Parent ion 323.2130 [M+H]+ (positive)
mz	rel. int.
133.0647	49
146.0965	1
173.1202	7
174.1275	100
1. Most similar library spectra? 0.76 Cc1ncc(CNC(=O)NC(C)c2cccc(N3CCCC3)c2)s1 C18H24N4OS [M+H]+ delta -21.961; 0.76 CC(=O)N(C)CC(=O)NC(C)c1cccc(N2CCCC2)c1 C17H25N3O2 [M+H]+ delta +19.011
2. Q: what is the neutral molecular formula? C21H26N2O
3. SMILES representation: Cc1ccc(C(=O)NCCc2ccc3c(c2)CCCN3C)cc1C
4. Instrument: Orbitrap ID-X
5. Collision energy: NCE 30
